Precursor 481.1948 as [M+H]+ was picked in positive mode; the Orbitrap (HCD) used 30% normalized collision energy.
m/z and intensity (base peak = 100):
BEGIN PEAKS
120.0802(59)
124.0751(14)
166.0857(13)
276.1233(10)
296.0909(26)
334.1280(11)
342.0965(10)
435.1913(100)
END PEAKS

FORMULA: C26H28N2O7
SMILES: CC(=O)N1CCC2(CC1)CC(=O)c1ccc(OCC(=O)NC(Cc3ccccc3)C(=O)O)cc1O2
